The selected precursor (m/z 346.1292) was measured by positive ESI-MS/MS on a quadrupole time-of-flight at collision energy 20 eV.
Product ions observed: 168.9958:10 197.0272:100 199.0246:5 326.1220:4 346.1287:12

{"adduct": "[M+H]+", "formula": "C16H21F2NO3S", "fragments": "326.1220 C16H21FNO3S+, 197.0272 C9H9O3S+, 168.9958 C7H5O3S+", "smiles": "CCS(=O)(=O)c1ccccc1C(=O)N(C)C1CCC(F)(F)CC1"}
